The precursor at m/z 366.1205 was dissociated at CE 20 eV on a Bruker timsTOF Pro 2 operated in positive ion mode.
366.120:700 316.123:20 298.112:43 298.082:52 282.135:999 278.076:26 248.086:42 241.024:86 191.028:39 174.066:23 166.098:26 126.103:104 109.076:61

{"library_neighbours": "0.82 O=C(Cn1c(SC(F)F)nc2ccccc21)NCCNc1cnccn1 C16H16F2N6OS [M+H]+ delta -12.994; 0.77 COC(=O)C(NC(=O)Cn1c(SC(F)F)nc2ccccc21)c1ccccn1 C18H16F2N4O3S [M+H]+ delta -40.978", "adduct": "[M+H]+", "formula": "C16H17F2N5OS", "precursor_ion": "C16H18F2N5OS+", "fragments": "282.135 C15H16N5O+, 241.024 C10H7F2N2OS+, 126.103 C6H12N3+", "smiles": "CC(Cn1cccn1)NC(=O)Cn1c(SC(F)F)nc2ccccc21"}
